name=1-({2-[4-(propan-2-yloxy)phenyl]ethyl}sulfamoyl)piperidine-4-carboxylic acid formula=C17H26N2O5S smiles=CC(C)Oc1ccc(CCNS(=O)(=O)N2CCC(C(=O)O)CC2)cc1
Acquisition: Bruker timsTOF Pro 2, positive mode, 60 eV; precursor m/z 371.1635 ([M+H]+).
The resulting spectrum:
77.039:50[C6H5+] 84.081:3[C5H10N+] 91.055:39[C7H7+] 93.070:34[C7H9+] 103.055:57[C8H7+] 107.050:3[C7H7O+] 112.076:2[C6H10NO+] 121.065:100[C8H9O+]
CCS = 179.0
